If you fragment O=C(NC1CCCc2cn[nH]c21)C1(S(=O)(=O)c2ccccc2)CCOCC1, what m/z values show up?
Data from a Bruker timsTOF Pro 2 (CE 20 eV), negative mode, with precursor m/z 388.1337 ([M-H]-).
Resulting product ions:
(119.061 0.023) [C7H7N2-]
(141.001 0.120) [C6H5O2S-]
(204.103 1.000)
(212.119 0.022) [C13H14N3-]
(225.059 0.559) [C11H13O3S-]
(388.134 0.587) [C19H22N3O4S-]
